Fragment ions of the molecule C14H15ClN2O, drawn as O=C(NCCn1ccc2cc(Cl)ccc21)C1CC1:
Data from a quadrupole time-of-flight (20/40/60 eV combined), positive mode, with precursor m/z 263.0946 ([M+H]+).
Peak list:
# m/z	norm. int.
69.0345	51
112.0766	999
143.0735	21
178.0429	21
195.0693	61
246.0687	43
263.0957	56
Collision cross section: 156.5
